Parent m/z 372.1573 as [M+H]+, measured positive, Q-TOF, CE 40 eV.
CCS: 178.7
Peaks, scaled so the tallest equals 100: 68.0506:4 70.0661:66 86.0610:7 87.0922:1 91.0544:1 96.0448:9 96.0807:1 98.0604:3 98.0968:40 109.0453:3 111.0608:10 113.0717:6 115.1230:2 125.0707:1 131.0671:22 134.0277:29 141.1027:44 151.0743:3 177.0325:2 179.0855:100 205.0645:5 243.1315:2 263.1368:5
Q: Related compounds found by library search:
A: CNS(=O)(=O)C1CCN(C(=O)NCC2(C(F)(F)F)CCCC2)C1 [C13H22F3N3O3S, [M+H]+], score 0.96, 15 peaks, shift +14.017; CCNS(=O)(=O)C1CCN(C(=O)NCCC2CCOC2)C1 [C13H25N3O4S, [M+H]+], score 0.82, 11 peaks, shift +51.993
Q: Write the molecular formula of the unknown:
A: C14H24F3N3O3S
Q: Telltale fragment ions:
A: 70.0661 = pyrrolinium (proline/pyrrolidine immonium)
Q: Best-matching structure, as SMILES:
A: CCNS(=O)(=O)C1CCN(C(=O)NCC2(C(F)(F)F)CCCC2)C1
